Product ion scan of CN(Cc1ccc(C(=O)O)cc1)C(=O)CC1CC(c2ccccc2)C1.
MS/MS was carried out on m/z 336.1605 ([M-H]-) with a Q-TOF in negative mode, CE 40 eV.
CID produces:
96.0462	18	C5H6NO-
115.0552	13	C9H7-
131.0375	32	C8H5NO-
131.0872	20	C10H11-
146.0613	56	C9H8NO-
157.0534	14	C10H7NO-
172.0772	17	C11H10NO-
202.1237	100	C13H16NO-
Ion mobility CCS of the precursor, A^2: 188.2
